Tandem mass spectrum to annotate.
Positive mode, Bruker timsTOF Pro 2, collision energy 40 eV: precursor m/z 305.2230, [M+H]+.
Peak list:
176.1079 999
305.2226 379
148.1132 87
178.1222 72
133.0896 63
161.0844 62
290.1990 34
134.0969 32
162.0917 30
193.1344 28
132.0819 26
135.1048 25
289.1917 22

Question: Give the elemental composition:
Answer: C18H28N2O2
Question: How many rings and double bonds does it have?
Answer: 6
Question: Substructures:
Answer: amide; pyridine
Question: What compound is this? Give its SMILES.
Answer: CCc1nc(C(C)C)ccc1C(=O)NCC1(C)CCOCC1
